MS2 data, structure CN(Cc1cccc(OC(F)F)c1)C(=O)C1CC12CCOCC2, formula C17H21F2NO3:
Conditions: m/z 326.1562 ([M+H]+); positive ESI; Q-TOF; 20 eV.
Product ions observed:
>30%: [93.070 [C7H9+]	139.076	188.089 [C9H12F2NO+]	326.157 [C17H22F2NO3+]]
5-30%: [91.054 [C7H7+]	157.047 [C8H7F2O+]	308.146 [C17H20F2NO2+]]
<5%: [77.039 [C6H5+]	168.103	258.150	286.144 [C17H20NO3+]	296.146 [C16H20F2NO2+]]
